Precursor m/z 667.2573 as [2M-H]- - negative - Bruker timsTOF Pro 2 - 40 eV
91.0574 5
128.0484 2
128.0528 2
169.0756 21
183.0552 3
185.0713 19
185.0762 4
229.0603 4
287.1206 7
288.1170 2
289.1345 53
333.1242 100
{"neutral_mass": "334.1317", "formula": "C20H18N2O3", "smiles": "c1(CCN(CC(=O)O)C(=O)c2cccc3cnccc23)ccccc1"}
